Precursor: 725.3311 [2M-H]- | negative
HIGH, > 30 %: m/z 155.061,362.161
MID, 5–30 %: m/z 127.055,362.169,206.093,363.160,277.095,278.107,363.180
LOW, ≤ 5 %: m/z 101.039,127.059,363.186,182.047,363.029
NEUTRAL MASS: 363.1695
FORMULA: C20H21N5O2
FRAGMENTS: 362.161 C20H20N5O2-; 206.093 C10H12N3O2-; 155.061 C10H7N2-
RDBE: 13
SMILES: Cc1c(NC(=O)c2cnnc(-c3ccccc3)c2)cnn1C1CCOCC1
INSTRUMENT: Bruker timsTOF Pro 2
COLLISION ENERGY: 60 eV
CCS: 276.2
